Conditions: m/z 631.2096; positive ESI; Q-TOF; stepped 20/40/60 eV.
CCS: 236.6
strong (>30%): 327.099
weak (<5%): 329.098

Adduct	[2M+Na]+
Formula	C12H20N2O5S
